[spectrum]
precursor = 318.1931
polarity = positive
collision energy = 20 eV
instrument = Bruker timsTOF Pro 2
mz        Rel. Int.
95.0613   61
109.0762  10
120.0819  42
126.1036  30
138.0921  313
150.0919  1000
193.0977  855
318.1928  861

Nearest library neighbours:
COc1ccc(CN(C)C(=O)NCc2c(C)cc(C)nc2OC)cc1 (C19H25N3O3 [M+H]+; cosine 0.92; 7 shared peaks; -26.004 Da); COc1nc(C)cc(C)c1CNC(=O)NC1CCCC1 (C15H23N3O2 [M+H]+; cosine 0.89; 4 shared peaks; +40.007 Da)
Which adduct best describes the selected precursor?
[M+H]+
Possible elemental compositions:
C8H25ClFN9O (+1.1 ppm), C16H23N5O2 (+2.0 ppm), C10H25F2N5O4 (-5.2 ppm); 15 CHNOPSFCl formulas within 10 ppm
Based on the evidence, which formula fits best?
C16H23N5O2
Assigned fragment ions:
193.0977 C10H13N2O2+, 150.0919 C9H12NO+, 138.0921 C8H12NO+, 120.0819 C8H10N+, 95.0613 C5H7N2+
Notes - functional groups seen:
methoxy, urea, pyridine, pyrazole
Translate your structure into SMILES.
COc1nc(C)cc(C)c1CNC(=O)N(C)Cc1cnn(C)c1
